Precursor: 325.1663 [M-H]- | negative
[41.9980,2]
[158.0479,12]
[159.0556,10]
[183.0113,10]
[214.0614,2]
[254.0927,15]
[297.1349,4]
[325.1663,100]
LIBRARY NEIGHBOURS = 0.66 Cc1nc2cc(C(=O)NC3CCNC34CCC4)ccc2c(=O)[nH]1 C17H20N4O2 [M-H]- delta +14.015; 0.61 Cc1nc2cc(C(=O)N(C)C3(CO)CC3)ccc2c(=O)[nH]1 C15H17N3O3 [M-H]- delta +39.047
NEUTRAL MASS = 326.1743
CANDIDATE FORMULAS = C13H23ClN8 (+0.5 ppm), C18H22N4O2 (-2.1 ppm), C15H28F2O3S (+2.6 ppm), C10H24ClFN8O (-3.0 ppm), C13H25F3N4S (-5.0 ppm); 17 CHNOPSFCl formulas within 5 ppm
FORMULA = C18H22N4O2
NEUTRAL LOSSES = C2H4 (ethylene) to 297.1349, C4H9N (pyrrolidine) to 254.0927
GROUPS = amide, tertiary amine, pyridine, pyrrolidine
SMILES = Cc1ccc2c(=O)c(C(=O)N3CCC(N4CCCC4)C3)c[nH]c2n1
INSTRUMENT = Orbitrap ID-X
COLLISION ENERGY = NCE 20/60 merged
